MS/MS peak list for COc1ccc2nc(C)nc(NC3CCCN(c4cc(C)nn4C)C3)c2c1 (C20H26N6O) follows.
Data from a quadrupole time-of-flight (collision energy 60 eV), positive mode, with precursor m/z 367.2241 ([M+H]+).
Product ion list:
83.0604 42 C4H7N2+
95.0608 20 C5H7N2+
109.0764 36 C6H9N2+
110.0717 70 C5H8N3+
119.0605 20 C7H7N2+
122.0717 100 C6H8N3+
124.0876 40 C6H10N3+
136.0899 20
147.0800 24
150.1035 39 C8H12N3+
178.1344 69 C10H16N3+
214.0981 27 C12H12N3O+
CCS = 190.8
